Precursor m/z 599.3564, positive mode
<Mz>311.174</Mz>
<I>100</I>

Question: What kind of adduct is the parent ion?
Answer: [2M+Na]+
Question: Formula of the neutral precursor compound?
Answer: C17H24N2O2
Question: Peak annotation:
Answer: 311.174 C17H24N2NaO2+
Question: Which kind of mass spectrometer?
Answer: Bruker timsTOF Pro 2
Question: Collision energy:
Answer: 20 eV
Question: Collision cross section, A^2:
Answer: 254.7
